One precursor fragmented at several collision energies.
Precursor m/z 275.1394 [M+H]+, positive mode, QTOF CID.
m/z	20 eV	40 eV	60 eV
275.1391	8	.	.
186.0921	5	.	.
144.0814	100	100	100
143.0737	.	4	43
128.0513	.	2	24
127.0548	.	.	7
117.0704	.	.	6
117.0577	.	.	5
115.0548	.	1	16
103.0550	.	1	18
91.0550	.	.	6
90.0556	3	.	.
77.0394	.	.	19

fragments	144.0814 C10H10N+; 143.0737 C10H9N+; 128.0513 C9H6N+; 115.0548 C9H7+; 77.0394 C6H5+
formula	C15H18N2O3
smiles	Cn1cc(CCC(=O)NCCC(=O)O)c2ccccc21
name	3-[3-(1-methyl-1H-indol-3-yl)propanamido]propanoic acid
